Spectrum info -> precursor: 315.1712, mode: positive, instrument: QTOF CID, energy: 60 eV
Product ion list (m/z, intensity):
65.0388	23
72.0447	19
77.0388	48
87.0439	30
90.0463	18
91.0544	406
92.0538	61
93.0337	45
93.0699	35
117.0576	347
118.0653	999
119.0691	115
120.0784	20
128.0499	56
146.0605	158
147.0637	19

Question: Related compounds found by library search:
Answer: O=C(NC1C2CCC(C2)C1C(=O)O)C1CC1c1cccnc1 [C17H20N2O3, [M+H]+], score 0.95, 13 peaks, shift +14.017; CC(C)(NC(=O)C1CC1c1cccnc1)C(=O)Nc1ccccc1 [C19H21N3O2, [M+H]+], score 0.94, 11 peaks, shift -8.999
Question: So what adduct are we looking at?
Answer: [M+H]+
Question: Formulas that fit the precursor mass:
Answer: C10H24ClFN6O2 (+1.9 ppm), C18H22N2O3 (+2.8 ppm), C15H26ClF3O (+4.8 ppm), C18H22F4 (-5.9 ppm), C15H23F5O (-9.5 ppm); 35 CHNOPSFCl formulas within 10 ppm
Question: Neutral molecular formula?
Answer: C18H22N2O3
Question: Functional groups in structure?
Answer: ester, amide, methoxy, pyridine
Question: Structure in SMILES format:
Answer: COC(=O)C1C2CCC(C2)C1NC(=O)C1CC1c1cccnc1
Question: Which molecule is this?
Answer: methyl 3-[2-(pyridin-3-yl)cyclopropaneamido]bicyclo[2.2.1]heptane-2-carboxylate
